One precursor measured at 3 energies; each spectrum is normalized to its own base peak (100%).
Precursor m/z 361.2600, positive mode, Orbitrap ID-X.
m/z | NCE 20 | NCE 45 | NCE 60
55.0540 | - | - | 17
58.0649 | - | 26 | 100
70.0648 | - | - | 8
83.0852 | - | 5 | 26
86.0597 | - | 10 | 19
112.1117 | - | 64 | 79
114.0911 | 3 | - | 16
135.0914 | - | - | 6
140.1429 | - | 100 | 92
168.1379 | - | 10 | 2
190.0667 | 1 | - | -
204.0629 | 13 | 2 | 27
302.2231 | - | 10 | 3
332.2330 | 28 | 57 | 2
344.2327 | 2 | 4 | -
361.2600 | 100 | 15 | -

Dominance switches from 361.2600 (C20H33N4O2+) to 58.0649 (C3H8N+) across the collision energy range.
ADDUCT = [M+H]+
FRAGMENTS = 332.2330 C19H30N3O2+, 302.2231 C18H28N3O+, 168.1379 C10H18NO+, 140.1429 C9H18N+, 114.0911 C6H12NO+, 112.1117 C7H14N+, 86.0597 C4H8NO+, 83.0852 C6H11+
FORMULA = C20H32N4O2
SMILES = CC(C(=O)N(C)C1CCCCC1)n1cnc2c1CCNC21CCOCC1
